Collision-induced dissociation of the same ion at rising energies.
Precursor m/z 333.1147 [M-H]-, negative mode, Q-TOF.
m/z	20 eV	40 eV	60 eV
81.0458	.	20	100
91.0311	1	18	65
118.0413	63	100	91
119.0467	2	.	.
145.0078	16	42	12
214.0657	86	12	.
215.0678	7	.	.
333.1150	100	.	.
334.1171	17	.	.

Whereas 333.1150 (C14H17N6O2S-) is the most intense fragment under gentle conditions, 81.0458 (C4H5N2-) prevails under harsh ones.
Major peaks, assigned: 214.0657 C8H12N3O2S-; 145.0078 C4H5N2O2S-; 118.0413 C6H4N3-; 81.0458 C4H5N2-. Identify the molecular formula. C14H18N6O2S. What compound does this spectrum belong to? 1-methyl-N-(2-methyl-1-{[1,2,4]triazolo[4,3-a]pyridin-3-yl}propyl)-1H-pyrazole-4-sulfonamide. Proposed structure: CC(C)C(NS(=O)(=O)c1cnn(C)c1)c1nnc2ccccn12.
